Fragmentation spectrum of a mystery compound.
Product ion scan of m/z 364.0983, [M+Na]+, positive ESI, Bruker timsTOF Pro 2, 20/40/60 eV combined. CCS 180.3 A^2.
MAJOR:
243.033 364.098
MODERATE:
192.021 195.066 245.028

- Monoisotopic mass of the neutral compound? 341.1086
- formula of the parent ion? C19H19NNaO3S+
- Give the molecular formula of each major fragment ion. 243.033 C11H10NNaO2S+, 195.066 C11H10NNaO+, 192.021 C8H9NaO2S+
- what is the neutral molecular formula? C19H19NO3S
- Substructures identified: methoxy; benzene ring
- Elucidated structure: COc1cccc(CS(=O)Cc2nc(-c3ccccc3)oc2C)c1
